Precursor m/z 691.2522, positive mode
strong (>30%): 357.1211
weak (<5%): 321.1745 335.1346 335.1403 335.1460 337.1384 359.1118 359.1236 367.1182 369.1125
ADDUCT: [2M+Na]+
FORMULA: C15H19ClN6O
INSTRUMENT: Bruker timsTOF Pro 2
COLLISION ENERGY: stepped 20/40/60 eV
CCS: 242.9
